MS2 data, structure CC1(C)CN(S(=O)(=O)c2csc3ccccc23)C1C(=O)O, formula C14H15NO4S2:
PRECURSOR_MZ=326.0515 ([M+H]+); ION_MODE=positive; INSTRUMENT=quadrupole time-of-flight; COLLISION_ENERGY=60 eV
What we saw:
```
89.039 : 100
133.012 : 76 (C8H5S+)
121.012 : 74
149.007 : 60
77.039 : 3 (C6H5+)
82.066 : 2 (C5H8N+)
```
